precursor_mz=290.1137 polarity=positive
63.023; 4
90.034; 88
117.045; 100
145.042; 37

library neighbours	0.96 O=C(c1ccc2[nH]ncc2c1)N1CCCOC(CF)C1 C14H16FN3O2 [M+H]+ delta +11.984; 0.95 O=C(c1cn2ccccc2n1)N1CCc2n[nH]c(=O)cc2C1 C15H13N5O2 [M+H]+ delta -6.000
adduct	[M+H]+
formula	C14H15N3O4
fragments	145.042 C8H5N2O+; 117.045 C7H5N2+
groups	carboxylic acid, amide, methoxy, benzene ring, pyrrolidine, pyrazole
smiles	COC1(C(=O)O)CCN(C(=O)c2ccc3[nH]ncc3c2)C1
instrument	Bruker timsTOF Pro 2
collision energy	60 eV
ccs	167.3
